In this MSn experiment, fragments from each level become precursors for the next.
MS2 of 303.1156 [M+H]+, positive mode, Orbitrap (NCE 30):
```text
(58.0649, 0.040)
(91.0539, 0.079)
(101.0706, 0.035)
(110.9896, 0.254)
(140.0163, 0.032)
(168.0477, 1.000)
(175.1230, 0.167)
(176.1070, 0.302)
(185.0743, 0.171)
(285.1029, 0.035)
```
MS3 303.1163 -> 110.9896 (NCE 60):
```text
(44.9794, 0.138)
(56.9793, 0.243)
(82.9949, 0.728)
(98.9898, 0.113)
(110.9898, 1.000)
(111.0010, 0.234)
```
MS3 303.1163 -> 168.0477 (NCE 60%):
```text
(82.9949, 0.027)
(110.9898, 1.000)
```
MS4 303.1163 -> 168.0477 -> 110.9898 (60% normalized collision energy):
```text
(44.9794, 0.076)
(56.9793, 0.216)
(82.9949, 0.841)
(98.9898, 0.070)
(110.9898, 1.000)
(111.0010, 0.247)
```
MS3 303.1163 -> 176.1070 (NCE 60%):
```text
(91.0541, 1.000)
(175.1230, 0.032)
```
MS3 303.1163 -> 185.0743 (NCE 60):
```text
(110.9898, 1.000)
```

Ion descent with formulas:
C16H19N2O2S+ -(C11H16N2O)-> C5H3OS+
C16H19N2O2S+ -(C8H9NO)-> C8H10NOS+ -(C3H7N)-> C5H3OS+
C16H19N2O2S+ -(C5H5NOS)-> C11H14NO+
C16H19N2O2S+ -(C8H6O)-> C8H13N2OS+
Formula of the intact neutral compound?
C16H18N2O2S
Predicted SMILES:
O=C(Cc1ccccc1)NCCCNC(=O)c1cccs1
Library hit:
N-{3-[(phenylacetyl)amino]propyl}thiophene-2-carboxamide
